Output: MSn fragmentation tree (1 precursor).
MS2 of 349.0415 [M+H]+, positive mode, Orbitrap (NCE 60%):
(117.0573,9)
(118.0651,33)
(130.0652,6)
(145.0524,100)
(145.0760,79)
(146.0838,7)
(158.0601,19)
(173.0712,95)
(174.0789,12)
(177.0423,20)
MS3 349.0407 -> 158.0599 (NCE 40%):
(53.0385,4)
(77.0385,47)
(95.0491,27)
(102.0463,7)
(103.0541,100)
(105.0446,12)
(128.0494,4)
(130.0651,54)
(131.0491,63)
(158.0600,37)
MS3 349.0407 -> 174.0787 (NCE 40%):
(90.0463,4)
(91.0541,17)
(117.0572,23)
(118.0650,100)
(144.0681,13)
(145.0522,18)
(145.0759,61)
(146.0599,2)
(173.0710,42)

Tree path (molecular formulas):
C16H14ClN2O3S+ -(C6H6ClNO2S)-> C10H8NO+
C16H14ClN2O3S+ -(C6H4ClO2S)-> C10H10N2O+
Q: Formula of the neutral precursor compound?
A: C16H13ClN2O3S
Q: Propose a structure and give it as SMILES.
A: c1ccc(S(=O)(=O)NCc2ccc(-c3ccoc3)nc2)c(Cl)c1
